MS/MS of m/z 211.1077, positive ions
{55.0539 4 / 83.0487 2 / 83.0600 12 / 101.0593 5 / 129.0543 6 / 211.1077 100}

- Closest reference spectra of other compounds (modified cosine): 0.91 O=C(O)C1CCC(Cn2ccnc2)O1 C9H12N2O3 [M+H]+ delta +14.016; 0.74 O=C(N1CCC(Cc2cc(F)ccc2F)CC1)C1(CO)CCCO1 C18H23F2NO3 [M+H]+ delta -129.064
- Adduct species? [M+H]+
- Formulas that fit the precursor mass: C10H14N2O3 (-0.1 ppm), C8H16F2N2S (+0.9 ppm), C5H15ClN6O (+4.0 ppm)
- Based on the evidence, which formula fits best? C10H14N2O3
- Groups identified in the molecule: carboxylic acid, pyrazole
- Enter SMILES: Cn1cc(C2OCCCC2C(=O)O)cn1
- MS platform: Orbitrap ID-X
- Which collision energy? NCE 20
